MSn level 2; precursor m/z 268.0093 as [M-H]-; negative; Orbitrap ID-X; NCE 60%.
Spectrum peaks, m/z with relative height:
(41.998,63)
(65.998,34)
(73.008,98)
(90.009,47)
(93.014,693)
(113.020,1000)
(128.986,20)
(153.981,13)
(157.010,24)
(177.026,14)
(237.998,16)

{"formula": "C11H6ClF2N3O", "smiles": "O=C(Nc1cnc(Cl)nc1)c1ccc(F)c(F)c1"}
